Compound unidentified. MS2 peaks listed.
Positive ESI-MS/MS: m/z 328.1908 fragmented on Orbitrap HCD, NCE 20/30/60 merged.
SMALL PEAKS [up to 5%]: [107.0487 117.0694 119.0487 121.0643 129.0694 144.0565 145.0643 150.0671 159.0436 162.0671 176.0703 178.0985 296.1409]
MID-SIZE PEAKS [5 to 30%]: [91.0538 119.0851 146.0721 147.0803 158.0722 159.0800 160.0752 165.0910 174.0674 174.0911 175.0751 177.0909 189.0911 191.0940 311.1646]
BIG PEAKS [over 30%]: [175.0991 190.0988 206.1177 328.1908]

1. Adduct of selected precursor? [M+H]+
2. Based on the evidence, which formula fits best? C20H25NO3
3. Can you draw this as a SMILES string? CCc1ccc(OCC2NCCc3cc(OC)c(OC)cc32)cc1
